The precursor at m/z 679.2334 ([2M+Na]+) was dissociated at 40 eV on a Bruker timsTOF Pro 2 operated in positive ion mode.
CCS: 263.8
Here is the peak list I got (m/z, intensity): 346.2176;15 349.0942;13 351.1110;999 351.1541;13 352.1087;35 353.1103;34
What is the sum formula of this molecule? C18H17FN2O3. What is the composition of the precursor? C36H34F2N4NaO6+.
